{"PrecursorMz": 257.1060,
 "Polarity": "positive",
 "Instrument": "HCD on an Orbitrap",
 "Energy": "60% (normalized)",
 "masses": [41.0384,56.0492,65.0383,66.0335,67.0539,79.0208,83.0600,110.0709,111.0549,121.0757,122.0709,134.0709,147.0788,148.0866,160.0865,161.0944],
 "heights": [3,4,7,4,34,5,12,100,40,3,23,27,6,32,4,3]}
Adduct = [M+H]+
Neutral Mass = 256.0994
Formula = C10H16N4O2S
Rdbe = 5
Smiles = Cc1cnc(NCC2(S(N)(=O)=O)CCC2)nc1
